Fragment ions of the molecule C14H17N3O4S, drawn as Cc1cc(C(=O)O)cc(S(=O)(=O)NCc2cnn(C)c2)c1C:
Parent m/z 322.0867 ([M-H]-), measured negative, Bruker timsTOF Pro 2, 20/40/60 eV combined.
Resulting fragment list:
mass_to_charge = { 278.0972, 184.0443, 322.0880, 174.0343, 156.0235, 64.9707, 81.0468, 63.9628, 110.0728, 120.0824, 78.9736, 169.0328 };
intensity = { 100, 93, 77, 33, 11, 8, 7, 6, 6, 5, 5, 3 };
annotation = ["C13H16N3O2S-", "C8H10NO2S-", "C14H16N3O4S-", "C5H8N3O2S-", "C5H6N3OS-", "HO2S-", "C4H5N2-", "O2S-", "C5H8N3-", "", "HNO2S-", "C8H9O2S-"]
CCS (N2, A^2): 172.4
